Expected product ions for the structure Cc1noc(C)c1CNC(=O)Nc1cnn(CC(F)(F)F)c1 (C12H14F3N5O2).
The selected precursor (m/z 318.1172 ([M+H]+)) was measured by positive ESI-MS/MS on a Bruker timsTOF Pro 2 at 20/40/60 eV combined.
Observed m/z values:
	68.0498 / 24 C4H6N+
	82.0653 / 7 C5H8N+
	86.0604 / 6
	98.0603 / 80 C5H8NO+
	110.0213 / 7
	110.0603 / 44 C6H8NO+
	122.0353 / 15 C5H4N3O+
	153.0660 / 18 C7H9N2O2+
	166.0588 / 6 C5H7F3N3+
	172.0322 / 7 C6H4F2N3O+
	192.0386 / 62 C6H5F3N3O+
	203.0543 / 6 C7H6F3N4+
	209.0649 / 13 C6H8F3N4O+
	221.0649 / 22 C7H8F3N4O+
	283.1189 / 5
	318.1178 / 100 C12H15F3N5O2+
CCS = 170.7
